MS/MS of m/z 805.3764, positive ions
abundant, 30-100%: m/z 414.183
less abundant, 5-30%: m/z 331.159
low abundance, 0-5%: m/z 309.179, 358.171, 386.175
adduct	[2M+Na]+
formula	C18H23F2N7O
rdbe	10
smiles	C1C2CCCC2(CNC(=O)C2(C)CC(F)(F)C2)CN1c1ccc2nnnn2n1
instrument	Bruker timsTOF Pro 2
collision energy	40 eV
ccs	263.1
